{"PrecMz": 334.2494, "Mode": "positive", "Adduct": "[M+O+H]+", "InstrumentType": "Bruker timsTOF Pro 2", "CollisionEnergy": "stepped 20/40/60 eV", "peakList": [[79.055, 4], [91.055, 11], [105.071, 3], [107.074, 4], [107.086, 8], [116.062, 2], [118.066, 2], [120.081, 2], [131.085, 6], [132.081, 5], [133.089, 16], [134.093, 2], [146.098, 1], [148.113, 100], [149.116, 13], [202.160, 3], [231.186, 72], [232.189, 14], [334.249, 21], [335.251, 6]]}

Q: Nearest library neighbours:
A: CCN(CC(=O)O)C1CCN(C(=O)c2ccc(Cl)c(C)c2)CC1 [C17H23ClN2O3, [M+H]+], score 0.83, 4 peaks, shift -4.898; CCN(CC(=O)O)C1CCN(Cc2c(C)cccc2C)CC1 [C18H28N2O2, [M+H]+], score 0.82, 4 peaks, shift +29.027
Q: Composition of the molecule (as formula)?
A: C19H31N3O
Q: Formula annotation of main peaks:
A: 231.186 C15H23N2+; 148.113 C10H14N+; 133.089 C9H11N+
Q: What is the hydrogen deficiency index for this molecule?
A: 6
Q: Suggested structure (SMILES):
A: Cc1nc(C(C)C)ccc1CNC1CCCC1N1CCC(O)C1
